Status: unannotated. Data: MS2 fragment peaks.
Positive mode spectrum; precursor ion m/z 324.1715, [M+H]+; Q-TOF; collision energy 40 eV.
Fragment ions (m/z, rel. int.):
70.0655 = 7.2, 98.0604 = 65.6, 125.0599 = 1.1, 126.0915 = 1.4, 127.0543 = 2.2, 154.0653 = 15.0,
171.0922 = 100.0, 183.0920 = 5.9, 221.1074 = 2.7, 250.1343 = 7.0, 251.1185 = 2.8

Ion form [M+H]+; neutral M computed as 324.1715 - 1.0073 = 323.1642.
Formula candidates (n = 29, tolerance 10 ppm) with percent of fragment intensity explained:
C10H23FN7O2P +2.3 ppm, 99%
C19H21N3O2 +2.6 ppm, 100%
C9H19F2N9O2 +3.9 ppm, 100%
C12H18FN9O +7.4 ppm, 99%
Parsimony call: C19H21N3O2 (+2.6 ppm, RDBE 11) beats C9H19F2N9O2, which covers the fragments equally but needs more heteroatom kinds.
Major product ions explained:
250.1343 C16H16N3+, loss of C3H6O2
183.0920 C12H11N2+, loss of C7H11NO2
171.0922 C11H11N2+, loss of C8H11NO2
154.0653 C11H8N+, loss of C8H14N2O2
98.0604 C5H8NO+, loss of C14H14N2O
70.0655 C4H8N+, loss of C15H14N2O2; pyrrolinium (proline/pyrrolidine immonium)
Our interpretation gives N-(3-phenylpyridin-2-yl)-1-propanoylpyrrolidine-3-carboxamide (C19H21N3O2): CCC(=O)N1CCC(C(=O)Nc2ncccc2-c2ccccc2)C1
